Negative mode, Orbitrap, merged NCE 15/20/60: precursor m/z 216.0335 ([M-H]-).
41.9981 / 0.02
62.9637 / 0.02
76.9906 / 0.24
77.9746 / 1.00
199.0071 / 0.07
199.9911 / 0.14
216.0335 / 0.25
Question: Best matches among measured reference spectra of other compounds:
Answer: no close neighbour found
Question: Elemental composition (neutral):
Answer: C7H9FN3O2P
Question: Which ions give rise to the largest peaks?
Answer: 199.0071 C7H5FN2O2P-; 76.9906 H2N2OP-
Question: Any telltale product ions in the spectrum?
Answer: 41.9981 = cyanate
Question: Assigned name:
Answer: Flurofamide
Question: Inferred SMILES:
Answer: NP(N)(=O)NC(=O)c1ccc(F)cc1
